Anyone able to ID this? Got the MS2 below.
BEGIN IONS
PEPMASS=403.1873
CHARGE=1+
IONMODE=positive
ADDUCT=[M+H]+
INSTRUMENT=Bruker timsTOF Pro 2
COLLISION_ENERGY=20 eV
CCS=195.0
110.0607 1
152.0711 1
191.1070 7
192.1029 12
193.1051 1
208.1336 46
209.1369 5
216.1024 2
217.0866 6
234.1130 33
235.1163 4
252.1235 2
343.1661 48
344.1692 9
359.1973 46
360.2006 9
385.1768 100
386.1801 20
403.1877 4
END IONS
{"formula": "C21H26N2O6", "smiles": "COc1cc2c(cc1OC)C(CC(=O)O)N(C(=O)CCc1c(C)noc1C)CC2"}
